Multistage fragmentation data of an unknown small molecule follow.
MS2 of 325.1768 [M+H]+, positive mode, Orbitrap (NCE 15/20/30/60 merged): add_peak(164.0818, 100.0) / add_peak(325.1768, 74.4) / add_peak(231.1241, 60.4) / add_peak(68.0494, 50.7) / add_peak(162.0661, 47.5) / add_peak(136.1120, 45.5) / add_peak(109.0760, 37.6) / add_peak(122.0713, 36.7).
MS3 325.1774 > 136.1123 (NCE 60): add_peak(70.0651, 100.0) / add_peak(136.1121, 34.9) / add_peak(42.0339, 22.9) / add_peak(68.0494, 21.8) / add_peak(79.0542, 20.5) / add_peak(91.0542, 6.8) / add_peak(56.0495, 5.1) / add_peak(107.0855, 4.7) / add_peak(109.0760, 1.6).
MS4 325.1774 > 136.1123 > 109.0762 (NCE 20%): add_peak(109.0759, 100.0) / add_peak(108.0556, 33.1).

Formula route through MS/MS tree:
C17H21N6O+ -(C8H7N5O)-> C9H14N+
1. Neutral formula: C17H20N6O
2. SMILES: Cc1c(C(=O)N2CC3C4C=CC(C4)C3C2)nnn1-c1cnn(C)c1
